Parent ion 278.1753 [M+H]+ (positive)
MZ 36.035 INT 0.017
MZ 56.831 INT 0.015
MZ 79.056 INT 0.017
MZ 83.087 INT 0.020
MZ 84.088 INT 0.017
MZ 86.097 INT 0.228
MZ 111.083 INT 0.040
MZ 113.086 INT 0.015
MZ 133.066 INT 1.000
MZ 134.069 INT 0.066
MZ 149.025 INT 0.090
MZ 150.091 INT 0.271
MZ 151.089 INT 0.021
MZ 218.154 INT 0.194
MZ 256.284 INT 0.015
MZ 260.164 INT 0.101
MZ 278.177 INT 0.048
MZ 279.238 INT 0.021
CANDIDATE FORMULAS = C16H23NO3 (+0.8 ppm), C13H24FNO4 (-3.3 ppm), C10H24N5O2P (+4.6 ppm); 9 CHNOPSFCl formulas within 10 ppm
FORMULA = C16H23NO3
FRAGMENTS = 260.164 C16H22NO2+, 218.154 C14H20NO+, 150.091 C9H12NO+, 133.066 C9H9O+, 86.097 C5H12N+
SMILES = C(C)(C)C(C)(CC(=O)O)NC(=O)c1ccc(CC)cc1
NAME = 3-[(4-ethylphenyl)formamido]-3,4-dimethylpentanoic acid
INSTRUMENT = Bruker timsTOF Pro 2
COLLISION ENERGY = 20 eV
CCS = 167.7
